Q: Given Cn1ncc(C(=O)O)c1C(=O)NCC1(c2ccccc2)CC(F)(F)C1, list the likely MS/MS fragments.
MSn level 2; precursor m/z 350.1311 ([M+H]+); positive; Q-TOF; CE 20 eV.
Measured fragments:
**strong (30-100%)** 292.108, 332.121, 350.131
**medium (5-30%)** 155.025, 161.076, 181.083, 274.098, 312.114
**weak (0-5%)** 152.046, 164.045
Collision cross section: 176.4
